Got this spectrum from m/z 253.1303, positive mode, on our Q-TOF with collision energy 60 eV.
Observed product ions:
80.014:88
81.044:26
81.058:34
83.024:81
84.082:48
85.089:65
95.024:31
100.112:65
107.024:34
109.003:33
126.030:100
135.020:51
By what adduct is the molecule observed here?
[M+H]+
What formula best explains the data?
C11H16N4O3
Which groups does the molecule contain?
amide; aniline nitrogen; pyrimidine
2D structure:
CN(C(=O)c1[nH]c(=O)[nH]c(=O)c1N)C1CC1(C)C
